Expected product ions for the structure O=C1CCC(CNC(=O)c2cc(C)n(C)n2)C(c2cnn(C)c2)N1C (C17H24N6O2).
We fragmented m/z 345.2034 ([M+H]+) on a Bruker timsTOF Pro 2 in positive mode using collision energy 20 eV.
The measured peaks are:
{"peakList": [[123.0558,0.06,"C6H7N2O+"],[133.0768,0.14,"C8H9N2+"],[152.0834,0.05,"C7H10N3O+"],[175.0874,0.07,"C10H11N2O+"],[194.1296,0.25,"C10H16N3O+"],[206.1296,1.00,"C11H16N3O+"]]}
